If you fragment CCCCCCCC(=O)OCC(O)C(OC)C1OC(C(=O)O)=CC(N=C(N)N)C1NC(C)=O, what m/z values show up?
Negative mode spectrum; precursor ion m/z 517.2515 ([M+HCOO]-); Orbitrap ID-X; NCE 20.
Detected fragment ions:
HIGH (over 30%): 143.108 [C8H15O2-]; 327.130 [C13H19N4O6-]; 471.245 [C21H35N4O8-]; 235.083 [C10H11N4O3-] | MID (5 to 30%): 345.141 [C13H21N4O7-]; 309.120; 277.094 [C12H13N4O4-]; 453.235 [C21H33N4O7-]
